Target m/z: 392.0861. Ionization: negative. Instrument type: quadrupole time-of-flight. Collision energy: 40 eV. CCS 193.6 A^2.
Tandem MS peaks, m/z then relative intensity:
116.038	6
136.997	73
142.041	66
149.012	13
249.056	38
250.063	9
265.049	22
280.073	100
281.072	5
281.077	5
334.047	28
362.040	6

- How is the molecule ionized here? [M-H]-
- Formula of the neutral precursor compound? C18H14F3N3O4
- Annotated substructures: amide; methoxy; benzene ring; trifluoromethyl
- Elucidated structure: COc1ccc(NC(=O)c2ccc(-c3noc(C(F)(F)F)n3)cc2)c(OC)c1
